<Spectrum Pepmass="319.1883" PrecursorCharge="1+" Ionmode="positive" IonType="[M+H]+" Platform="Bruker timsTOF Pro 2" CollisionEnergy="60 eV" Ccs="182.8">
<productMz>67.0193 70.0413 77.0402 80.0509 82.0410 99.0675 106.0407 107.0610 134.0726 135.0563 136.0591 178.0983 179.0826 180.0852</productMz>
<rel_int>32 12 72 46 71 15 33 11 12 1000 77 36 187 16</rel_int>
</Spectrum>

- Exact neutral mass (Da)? 318.1804
- Ion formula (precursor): C15H23N6O2+
- Write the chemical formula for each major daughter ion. 179.0826 C9H11N2O2+; 135.0563 C7H7N2O+; 82.0410 C3H4N3+
- Note: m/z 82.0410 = C3H4N3+
- Top-ranked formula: C15H22N6O2
- Calc. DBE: 8
- Propose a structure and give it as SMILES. CC1Cc2c(C(=O)NCc3ncnn3C(C)C)n[nH]c2C(C)O1
